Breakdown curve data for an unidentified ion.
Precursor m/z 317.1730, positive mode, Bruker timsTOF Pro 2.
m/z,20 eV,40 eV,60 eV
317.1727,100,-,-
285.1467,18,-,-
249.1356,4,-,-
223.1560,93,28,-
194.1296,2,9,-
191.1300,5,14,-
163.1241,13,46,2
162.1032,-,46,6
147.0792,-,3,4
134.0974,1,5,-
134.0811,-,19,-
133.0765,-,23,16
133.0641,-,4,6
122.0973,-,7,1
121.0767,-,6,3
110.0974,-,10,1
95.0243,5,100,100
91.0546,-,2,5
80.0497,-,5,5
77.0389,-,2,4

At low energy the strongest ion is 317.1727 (C15H21N6O2+), but at high energy 95.0243 (C4H3N2O+) outgrows it.
Q: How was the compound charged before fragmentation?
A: [M+H]+
Q: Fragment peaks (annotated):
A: 285.1467 C14H17N6O+; 223.1560 C11H19N4O+; 191.1300 C10H15N4+; 162.1032 C9H12N3+; 133.0765 C8H9N2+; 110.0974 C7H12N+; 95.0243 C4H3N2O+
Q: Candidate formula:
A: C15H20N6O2
Q: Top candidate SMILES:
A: COCc1n[nH]c(C2CN(C(=O)c3cn[nH]c3)CC2C2CC2)n1
